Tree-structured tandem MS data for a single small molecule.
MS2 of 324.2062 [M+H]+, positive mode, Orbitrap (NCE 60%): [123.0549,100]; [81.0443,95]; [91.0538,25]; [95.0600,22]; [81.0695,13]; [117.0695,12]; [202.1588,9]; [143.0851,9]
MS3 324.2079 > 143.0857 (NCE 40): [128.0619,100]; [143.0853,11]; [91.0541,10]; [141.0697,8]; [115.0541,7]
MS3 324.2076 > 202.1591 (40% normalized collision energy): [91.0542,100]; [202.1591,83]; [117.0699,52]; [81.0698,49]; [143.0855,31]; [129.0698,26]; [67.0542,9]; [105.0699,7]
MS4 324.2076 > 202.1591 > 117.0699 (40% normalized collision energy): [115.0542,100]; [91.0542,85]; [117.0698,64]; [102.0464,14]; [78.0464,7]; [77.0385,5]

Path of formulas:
C20H26N3O+ -(C9H15N3O)-> C11H11+
C20H26N3O+ -(C6H6N2O)-> C14H20N+ -(C5H11N)-> C9H9+
1. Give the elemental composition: C20H25N3O
2. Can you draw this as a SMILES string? O=C(CCc1ncc[nH]1)N1C2CCC1CC(Cc1ccccc1)C2
